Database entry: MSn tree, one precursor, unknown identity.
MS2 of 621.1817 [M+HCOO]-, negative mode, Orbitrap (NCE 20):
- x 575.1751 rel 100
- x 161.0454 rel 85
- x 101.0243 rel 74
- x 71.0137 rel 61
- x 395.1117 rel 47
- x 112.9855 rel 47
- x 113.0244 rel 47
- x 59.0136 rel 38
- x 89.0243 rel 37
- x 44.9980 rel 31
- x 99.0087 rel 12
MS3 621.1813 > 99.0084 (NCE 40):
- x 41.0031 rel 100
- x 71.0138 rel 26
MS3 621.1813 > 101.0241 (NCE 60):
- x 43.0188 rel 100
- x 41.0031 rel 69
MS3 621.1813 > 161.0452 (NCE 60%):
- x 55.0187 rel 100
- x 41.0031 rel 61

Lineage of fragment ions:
C29H33O15- -(C25H30O12)-> C4H3O3-
C29H33O15- -(C25H28O12)-> C4H5O3-
C29H33O15- -(C23H24O10)-> C6H9O5-
{"formula": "C28H32O13", "class": "Lignan lactones / Podophyllotoxins", "smiles": "COc1cc(C2c3cc4c(cc3C(OC3OC(CO)C(O)C(O)C3O)C3COC(=O)C23)OCO4)cc(OC)c1OC", "name": "Podophyllotoxin 4-O-glucoside"}
